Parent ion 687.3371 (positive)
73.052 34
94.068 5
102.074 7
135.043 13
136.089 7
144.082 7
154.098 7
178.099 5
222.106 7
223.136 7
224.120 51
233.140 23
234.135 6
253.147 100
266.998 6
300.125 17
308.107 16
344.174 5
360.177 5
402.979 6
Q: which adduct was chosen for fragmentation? [2M+H]+
Neutral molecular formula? C17H21N5O3
What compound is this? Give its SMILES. COc1ccccc1C(=O)NCC(=O)NC1CCc2nnc(C)n2C1
Instrument: Bruker timsTOF Pro 2
Which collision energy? 60 eV
CCS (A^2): 239.6
